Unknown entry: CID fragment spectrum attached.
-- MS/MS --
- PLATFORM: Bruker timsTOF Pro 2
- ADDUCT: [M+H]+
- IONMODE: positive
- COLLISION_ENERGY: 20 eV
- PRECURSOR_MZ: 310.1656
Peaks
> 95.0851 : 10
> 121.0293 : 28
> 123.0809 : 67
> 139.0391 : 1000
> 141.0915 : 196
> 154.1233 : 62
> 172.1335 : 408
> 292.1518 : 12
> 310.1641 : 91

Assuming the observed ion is [M+H]+, M is 310.1656 - 1.0073 = 309.1583 Da.
At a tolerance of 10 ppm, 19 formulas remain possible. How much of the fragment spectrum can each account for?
C16H23NO5 +2.3 ppm, 99%
C14H25F2NO2S +3.0 ppm, 98%
C14H20FN5O2 -5.8 ppm, 99%
C15H24N3O2P -7.4 ppm, 99%
Result: C16H23NO5 (+2.3 ppm, RDBE 6). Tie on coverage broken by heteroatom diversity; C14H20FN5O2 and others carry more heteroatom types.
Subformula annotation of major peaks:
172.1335 C9H18NO2+, loss of C7H6O3
154.1233 C9H16NO+, loss of C7H8O4
141.0915 C8H13O2+, loss of C8H11NO3
139.0391 C7H7O3+, loss of C9H17NO2
123.0809 C8H11O+, loss of C8H13NO4
Pieces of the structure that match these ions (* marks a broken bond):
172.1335 *N(C)C(=O)CCC1CCC(C)O1
141.0915 *C(=O)CCC1CCC(C)O1
139.0391 *Cc1cc(C(=O)O)c(C)o1
Pretty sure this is Cc1oc(CN(C)C(=O)CCC2CCC(C)O2)cc1C(=O)O - formula checks out as C16H23NO5.
